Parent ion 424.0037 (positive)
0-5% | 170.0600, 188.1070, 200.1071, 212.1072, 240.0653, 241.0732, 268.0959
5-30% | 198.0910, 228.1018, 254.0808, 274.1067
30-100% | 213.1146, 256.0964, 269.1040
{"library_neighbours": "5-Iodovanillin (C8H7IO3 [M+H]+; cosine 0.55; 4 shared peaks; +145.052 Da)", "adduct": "[M+H]+", "formula": "C17H14INO4", "precursor_ion": "C17H15INO4+", "smiles": "CC(C)c1cc2oc(=O)c(I)c(O)c2c(=O)n1-c1ccccc1", "instrument": "Orbitrap ID-X", "collision_energy": "NCE 45%"}
